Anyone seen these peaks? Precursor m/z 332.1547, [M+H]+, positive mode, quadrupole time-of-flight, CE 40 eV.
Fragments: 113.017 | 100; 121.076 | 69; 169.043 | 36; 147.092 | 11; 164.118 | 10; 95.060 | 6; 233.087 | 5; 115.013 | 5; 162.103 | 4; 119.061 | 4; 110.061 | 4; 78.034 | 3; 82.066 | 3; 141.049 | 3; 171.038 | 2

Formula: C16H21N5OS
Name: N-(4-{[4-(pyridin-2-yl)piperazin-1-yl]methyl}-1,3-thiazol-2-yl)propanamide
Smiles: CCC(=O)Nc1nc(CN2CCN(c3ccccn3)CC2)cs1
